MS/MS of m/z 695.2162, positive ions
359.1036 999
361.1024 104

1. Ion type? [2M+Na]+
2. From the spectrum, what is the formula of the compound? C16H20N2O4S
3. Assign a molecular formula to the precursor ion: C32H40N4NaO8S2+
4. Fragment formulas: 359.1036 C16H20N2NaO4S+
5. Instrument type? Bruker timsTOF Pro 2
6. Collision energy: stepped 20/40/60 eV
7. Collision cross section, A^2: 274.1
